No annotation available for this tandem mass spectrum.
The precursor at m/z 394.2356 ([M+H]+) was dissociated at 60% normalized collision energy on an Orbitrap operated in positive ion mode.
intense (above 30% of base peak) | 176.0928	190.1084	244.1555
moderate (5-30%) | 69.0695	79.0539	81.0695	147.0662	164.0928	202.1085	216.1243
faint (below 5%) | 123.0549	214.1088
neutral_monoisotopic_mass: 393.2277. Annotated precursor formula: C21H28N7O+. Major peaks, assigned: 244.1555 C13H18N5+, 216.1243 C11H14N5+, 190.1084 C9H12N5+, 176.0928 C8H10N5+, 147.0662 C7H7N4+. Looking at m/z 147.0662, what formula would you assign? C7H7N4+. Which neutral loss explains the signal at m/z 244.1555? C8H10N2O. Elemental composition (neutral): C21H27N7O. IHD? 12. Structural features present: piperidine; pyrazole; pyrimidine. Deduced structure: Cc1nc(N2CCC(COc3cc(C4CCC4)ncn3)CC2)c2cnn(C)c2n1.
